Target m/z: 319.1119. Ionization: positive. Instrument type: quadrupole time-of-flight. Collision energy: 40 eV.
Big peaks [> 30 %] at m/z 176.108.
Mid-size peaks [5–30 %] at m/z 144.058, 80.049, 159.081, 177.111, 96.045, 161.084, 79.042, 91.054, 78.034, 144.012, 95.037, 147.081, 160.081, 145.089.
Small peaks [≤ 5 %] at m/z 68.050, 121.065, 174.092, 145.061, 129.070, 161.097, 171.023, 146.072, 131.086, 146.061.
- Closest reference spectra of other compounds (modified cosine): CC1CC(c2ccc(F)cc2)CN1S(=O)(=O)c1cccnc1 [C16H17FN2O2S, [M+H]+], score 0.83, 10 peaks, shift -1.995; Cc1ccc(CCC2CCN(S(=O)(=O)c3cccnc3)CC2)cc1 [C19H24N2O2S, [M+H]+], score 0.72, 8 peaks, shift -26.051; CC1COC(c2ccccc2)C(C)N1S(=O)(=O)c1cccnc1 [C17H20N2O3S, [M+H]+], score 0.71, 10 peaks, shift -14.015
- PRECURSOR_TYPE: [M+H]+
- Possible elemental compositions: C9H18N8OS2 (+0.4 ppm), C16H18N2O3S (+2.5 ppm), C10H19N6O2PS (+5.8 ppm), C11H16F2N6OS (-8.8 ppm); 65 CHNOPSFCl formulas within 10 ppm
- What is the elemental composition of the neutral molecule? C16H18N2O3S
- Give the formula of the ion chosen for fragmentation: C16H19N2O3S+
- Annotate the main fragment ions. 176.108 C11H14NO+, 161.084 C10H11NO+, 159.081 C11H11O+, 144.058 C10H8O+, 91.054 C7H7+, 80.049 C5H6N+, 79.042 C5H5N+, 78.034 C5H4N+
- Substructure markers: 91.054 = benzyl/tropylium
- Resolved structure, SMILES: COc1ccccc1C1CCN(S(=O)(=O)c2cccnc2)C1
